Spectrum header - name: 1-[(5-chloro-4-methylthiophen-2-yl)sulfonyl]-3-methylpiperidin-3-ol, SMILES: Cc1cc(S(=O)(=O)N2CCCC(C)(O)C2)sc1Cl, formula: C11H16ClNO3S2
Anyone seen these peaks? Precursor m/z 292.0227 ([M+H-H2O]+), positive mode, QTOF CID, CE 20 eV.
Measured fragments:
77.0406=4
96.0824=7 C6H10N+
130.9734=8
146.9670=27
159.0020=5
194.9343=100 C5H4ClO2S2+
223.9613=10 C6H7ClNO2S2+
292.0232=68 C11H15ClNO2S2+
CCS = 162.7
